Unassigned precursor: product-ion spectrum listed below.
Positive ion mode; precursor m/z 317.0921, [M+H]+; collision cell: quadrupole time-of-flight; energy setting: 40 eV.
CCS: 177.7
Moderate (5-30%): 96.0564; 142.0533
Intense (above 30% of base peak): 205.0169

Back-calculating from [M+H]+, 317.0921 - 1.0073 yields a neutral mass of 316.0848 Da.
Of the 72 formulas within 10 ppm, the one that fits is C14H13ClN6O (+2.8 ppm, RDBE 11).
Main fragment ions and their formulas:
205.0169 C10H6ClN2O+, loss of C4H8N4
142.0533 C9H6N2+, loss of C5H8ClN4O
96.0564 C4H6N3+, loss of C10H8ClN3O
The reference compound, Cn1cnnc1CNC(=O)c1ccn(-c2ccccc2Cl)n1, has the formula C14H13ClN6O.
